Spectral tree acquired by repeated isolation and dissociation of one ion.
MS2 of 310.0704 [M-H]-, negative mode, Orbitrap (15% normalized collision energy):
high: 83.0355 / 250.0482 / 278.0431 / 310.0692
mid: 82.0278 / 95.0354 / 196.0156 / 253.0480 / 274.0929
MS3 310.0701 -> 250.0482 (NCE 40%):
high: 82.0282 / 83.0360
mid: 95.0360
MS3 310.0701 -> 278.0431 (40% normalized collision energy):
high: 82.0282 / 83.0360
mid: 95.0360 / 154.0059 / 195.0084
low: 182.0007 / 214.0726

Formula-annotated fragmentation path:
C12H13ClN5O3- -(C2H4O2)-> C10H9ClN5O-
C12H13ClN5O3- -(CH4O)-> C11H9ClN5O2-
Molecular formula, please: C12H14ClN5O3. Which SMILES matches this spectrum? c1c(CNc2ncn[nH]2)cc(Cl)c(OCC(N)=O)c1OC.
